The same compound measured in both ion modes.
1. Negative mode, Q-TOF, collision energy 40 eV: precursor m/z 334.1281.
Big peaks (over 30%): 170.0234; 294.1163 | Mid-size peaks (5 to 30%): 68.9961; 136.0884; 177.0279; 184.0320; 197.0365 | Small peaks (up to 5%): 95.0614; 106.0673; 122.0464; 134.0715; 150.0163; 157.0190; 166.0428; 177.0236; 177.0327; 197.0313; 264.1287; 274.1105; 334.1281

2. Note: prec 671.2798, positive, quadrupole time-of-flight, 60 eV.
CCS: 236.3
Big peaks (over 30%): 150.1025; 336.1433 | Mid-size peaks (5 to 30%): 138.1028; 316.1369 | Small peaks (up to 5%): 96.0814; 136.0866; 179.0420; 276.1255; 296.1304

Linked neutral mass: 335.1354 from 334.1281 as [M-H]-, 335.1363 from 671.2798 as [2M+H]+
Formula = C16H16F3N5
Fragments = from the [2M+H]+ precursor, 336.1433 C16H17F3N5+, 316.1369 C16H16F2N5+, 150.1025 C8H12N3+, 138.1028 C7H12N3+
Smiles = N#Cc1ccc(C(F)(F)F)c(NCc2nnc3n2CCCCC3)c1
